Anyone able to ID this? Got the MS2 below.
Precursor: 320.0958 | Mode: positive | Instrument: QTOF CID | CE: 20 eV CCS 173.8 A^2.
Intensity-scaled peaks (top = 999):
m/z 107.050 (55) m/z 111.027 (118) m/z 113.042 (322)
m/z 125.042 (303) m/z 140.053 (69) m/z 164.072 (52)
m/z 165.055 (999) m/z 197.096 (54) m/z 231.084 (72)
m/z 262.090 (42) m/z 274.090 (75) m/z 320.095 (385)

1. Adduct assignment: [M+H]+
2. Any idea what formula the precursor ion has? C16H18NO4S+
3. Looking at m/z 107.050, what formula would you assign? C7H7O+
4. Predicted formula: C16H17NO4S
5. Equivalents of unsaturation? 9
6. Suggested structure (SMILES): CC(C(=O)NCc1cccc(OCC(=O)O)c1)c1cccs1
7. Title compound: 2-(3-{[2-(thiophen-2-yl)propanamido]methyl}phenoxy)acetic acid
